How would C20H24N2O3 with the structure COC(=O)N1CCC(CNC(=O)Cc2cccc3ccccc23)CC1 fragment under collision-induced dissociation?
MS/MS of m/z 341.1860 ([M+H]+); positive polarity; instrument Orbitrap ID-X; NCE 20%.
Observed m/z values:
strong, above 30% of base peak	309.1607 [C19H21N2O2+]
medium, 5-30%	141.1022 [C7H13N2O+] 156.1020 [C8H14NO2+] 341.1868 [C20H25N2O3+]
weak, below 5%	141.0700 [C11H9+] 173.1287 [C8H17N2O2+] 291.1503 [C19H19N2O+]
